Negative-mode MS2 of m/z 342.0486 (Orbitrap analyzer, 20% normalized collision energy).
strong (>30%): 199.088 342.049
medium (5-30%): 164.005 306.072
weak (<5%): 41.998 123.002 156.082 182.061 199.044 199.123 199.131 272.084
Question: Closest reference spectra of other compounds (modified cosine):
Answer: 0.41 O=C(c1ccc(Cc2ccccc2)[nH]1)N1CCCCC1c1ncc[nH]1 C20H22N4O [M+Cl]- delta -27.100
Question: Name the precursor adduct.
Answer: [M-H]-
Question: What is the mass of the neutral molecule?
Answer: 343.0546
Question: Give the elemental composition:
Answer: C17H14ClN3OS
Question: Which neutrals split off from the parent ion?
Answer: ClH (hydrogen chloride) to 306.072
Question: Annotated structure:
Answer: c12ccccc1c(NCC(=O)NN=Cc1ccc(Cl)s1)ccc2
